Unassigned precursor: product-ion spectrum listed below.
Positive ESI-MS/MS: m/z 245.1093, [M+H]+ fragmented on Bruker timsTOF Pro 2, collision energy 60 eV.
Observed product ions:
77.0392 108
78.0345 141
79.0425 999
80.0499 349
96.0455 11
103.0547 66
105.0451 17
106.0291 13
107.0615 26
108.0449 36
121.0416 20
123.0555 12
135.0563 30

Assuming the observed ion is [M+H]+, M is 245.1093 - 1.0073 = 244.1020 Da.
14 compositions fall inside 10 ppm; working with C14H13FN2O (+3.4 ppm; RDBE 9).
Annotated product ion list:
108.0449 C6H6NO+, loss of C8H8FN
103.0547 C8H7+, loss of C6H7FN2O
80.0499 C5H6N+, loss of C9H8FNO
Substructure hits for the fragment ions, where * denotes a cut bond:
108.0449 *C(=O)c1cccnc1
103.0547 *CCc1cccc(*)c1
80.0499 *c1cccnc1
Solution: N-[2-(3-fluorophenyl)ethyl]pyridine-3-carboxamide (C14H13FN2O), SMILES O=C(NCCc1cccc(F)c1)c1cccnc1.
Some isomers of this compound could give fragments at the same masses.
